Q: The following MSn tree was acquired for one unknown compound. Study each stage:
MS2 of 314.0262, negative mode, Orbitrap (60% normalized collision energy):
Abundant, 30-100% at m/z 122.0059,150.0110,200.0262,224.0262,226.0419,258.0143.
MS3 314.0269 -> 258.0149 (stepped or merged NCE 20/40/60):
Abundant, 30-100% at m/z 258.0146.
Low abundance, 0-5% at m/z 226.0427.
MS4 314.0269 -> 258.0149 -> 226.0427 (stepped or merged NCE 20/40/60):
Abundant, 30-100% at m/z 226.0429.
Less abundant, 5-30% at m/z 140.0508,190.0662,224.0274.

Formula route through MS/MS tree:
C14H9ClN5S- -(N4)-> C14H9ClNS- -(S)-> C14H9ClN-
Q: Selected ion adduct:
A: [M-H]-
Q: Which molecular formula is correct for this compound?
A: C14H10ClN5S
Q: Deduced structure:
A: c1(C2C=C(c3cccs3)Nc3nnnn32)ccc(Cl)cc1
